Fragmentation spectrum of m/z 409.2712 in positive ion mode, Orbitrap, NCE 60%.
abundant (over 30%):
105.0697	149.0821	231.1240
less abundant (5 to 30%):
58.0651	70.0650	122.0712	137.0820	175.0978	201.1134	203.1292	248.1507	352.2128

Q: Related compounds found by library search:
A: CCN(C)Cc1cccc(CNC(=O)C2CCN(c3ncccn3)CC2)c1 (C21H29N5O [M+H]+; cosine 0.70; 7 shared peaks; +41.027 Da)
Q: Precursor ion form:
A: [M+H]+
Q: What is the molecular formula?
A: C23H32N6O
Q: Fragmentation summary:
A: 248.1507 C12H18N5O+, 231.1240 C12H15N4O+, 203.1292 C11H15N4+, 201.1134 C11H13N4+, 149.0821 C7H9N4+, 137.0820 C6H9N4+, 105.0697 C8H9+, 70.0650 C4H8N+
Q: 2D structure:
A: C1CC(C(=O)NC(C)c2ccccc2)CCN1c1cncnc1N1CCN(C)CC1
